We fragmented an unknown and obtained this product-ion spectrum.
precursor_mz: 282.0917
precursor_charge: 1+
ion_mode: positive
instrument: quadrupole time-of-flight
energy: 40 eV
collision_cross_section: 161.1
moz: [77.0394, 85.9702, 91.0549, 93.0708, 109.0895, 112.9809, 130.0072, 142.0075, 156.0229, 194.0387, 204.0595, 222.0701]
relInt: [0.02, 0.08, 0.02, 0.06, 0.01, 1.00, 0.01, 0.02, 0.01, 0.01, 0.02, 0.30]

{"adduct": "[M+H]+", "neutral_mass": "281.0834", "precursor_ion": "C12H16N3O3S+", "fragments": "222.0701 C10H12N3OS+, 112.9809 C3HN2OS+, 93.0708 C7H9+", "neutral_losses": "C2H4O2 (acetic acid) to 222.0701", "formula": "C12H15N3O3S", "rdbe": "7", "groups": "carboxylic acid; amide; pyrrolidine", "smiles": "O=C(O)CC1CC2(CCC2)CN1C(=O)c1cnsn1"}
